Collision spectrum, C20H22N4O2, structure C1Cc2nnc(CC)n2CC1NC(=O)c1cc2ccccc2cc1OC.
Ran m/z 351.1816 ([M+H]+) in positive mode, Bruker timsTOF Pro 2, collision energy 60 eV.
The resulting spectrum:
• 127.0547|999 [C10H7+]
• 142.0418|389
• 185.0603|365 [C12H9O2+]
• 170.0366|192
• 129.0704|126 [C10H9+]
• 150.1032|125 [C8H12N3+]
• 111.0796|101
• 124.0874|85 [C6H10N3+]
• 114.0471|80 [C9H6+]
• 148.0875|79 [C8H10N3+]
• 115.0543|55 [C9H7+]
• 169.0528|32
